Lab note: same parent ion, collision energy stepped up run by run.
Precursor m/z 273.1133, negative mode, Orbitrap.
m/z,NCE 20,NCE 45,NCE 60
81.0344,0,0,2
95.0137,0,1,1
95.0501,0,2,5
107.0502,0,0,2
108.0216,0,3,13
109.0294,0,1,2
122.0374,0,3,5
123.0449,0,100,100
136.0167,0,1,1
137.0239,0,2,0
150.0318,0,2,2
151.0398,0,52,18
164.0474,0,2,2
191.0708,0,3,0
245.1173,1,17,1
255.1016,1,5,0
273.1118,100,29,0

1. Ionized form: [M-H]-
2. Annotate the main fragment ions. 245.1173 C15H17O3-; 151.0398 C8H7O3-; 123.0449 C7H7O2-; 108.0216 C6H4O2-
3. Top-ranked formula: C16H18O4
4. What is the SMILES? CC1=C(O)C(=O)C23CC(=O)CCC2C=CC(C)C3C1=O
